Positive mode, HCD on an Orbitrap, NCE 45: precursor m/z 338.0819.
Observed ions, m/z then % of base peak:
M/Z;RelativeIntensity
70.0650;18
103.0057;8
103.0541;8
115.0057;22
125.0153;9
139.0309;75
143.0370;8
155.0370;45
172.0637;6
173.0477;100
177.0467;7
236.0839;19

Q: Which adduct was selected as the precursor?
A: [M+H]+
Q: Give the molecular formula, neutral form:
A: C16H17Cl2N3O
Q: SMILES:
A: O=C(CCc1cccc(Cl)c1)N1CC(Cn2cc(Cl)cn2)C1
Q: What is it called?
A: 1-{3-[(4-chloro-1H-pyrazol-1-yl)methyl]azetidin-1-yl}-3-(3-chlorophenyl)propan-1-one
